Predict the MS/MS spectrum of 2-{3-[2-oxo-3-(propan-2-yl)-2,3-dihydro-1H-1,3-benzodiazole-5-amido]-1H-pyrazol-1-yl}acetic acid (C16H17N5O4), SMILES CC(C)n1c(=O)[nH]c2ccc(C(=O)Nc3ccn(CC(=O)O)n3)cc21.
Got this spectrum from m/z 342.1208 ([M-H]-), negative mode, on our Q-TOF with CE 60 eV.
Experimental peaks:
Big peaks (30-100%): [132.0329 133.0406]
Mid-size peaks (5-30%): [131.0248 131.0609 158.0358 175.0872 176.0460]
Small peaks (0-5%): [174.0800]
CCS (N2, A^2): 178.5
